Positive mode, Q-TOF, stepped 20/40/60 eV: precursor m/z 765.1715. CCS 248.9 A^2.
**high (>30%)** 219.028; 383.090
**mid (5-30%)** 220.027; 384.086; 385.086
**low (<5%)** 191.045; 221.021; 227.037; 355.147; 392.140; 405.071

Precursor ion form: [2M+H]+. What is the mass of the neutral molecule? 382.0821. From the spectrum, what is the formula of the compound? C17H19FN2O3S2. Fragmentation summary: 219.028 C12H8FOS+. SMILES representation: c1cc(F)ccc1-c1sc(C(=O)N2CCC(NS(C)(=O)=O)C2)cc1C. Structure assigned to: N-{1-[5-(4-fluorophenyl)-4-methylthiophene-2-carbonyl]pyrrolidin-3-yl}methanesulfonamide.
